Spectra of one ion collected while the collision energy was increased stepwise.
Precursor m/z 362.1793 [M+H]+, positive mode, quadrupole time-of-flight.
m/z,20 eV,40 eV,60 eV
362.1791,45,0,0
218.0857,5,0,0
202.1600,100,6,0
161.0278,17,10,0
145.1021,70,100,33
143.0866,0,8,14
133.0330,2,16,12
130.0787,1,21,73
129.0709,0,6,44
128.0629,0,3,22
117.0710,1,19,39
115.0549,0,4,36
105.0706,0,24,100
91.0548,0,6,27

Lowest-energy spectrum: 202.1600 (C14H20N+) on top. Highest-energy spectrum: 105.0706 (C8H9+) on top.
Question: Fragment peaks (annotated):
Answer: 202.1600 C14H20N+; 161.0278 C6H9O3S+; 145.1021 C11H13+; 143.0866 C11H11+; 133.0330 C5H9O2S+; 130.0787 C10H10+; 129.0709 C10H9+; 128.0629 C10H8+
Question: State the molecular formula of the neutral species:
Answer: C20H27NO3S
Question: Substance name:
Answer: N-cyclopropyl-2-(1,1-dioxo-1lambda6-thiolan-3-yl)-N-[3-(2-methylphenyl)cyclobutyl]acetamide
Question: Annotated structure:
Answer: Cc1ccccc1C1CC(N(C(=O)CC2CCS(=O)(=O)C2)C2CC2)C1
